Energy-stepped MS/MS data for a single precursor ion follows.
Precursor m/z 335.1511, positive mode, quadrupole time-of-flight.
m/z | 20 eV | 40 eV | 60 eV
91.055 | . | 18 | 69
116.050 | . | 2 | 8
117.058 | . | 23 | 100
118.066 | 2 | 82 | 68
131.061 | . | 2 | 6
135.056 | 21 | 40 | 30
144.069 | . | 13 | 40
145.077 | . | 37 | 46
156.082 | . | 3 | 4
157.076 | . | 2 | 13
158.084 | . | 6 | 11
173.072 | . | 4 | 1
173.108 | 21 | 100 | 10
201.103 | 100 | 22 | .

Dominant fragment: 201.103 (C12H13N2O+) at low energy, 117.058 (C8H7N+) at high energy.
Adduct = [M+H]+
Fragments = 201.103 C12H13N2O+; 173.108 C11H13N2+; 158.084 C10H10N2+; 157.076 C10H9N2+; 145.077 C9H9N2+; 144.069 C9H8N2+; 135.056 C7H7N2O+; 118.066 C8H8N+
Formula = C19H18N4O2
Smiles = O=C1CC(Nc2nc3ccccc3o2)C(c2cccnc2)N1C1CC1
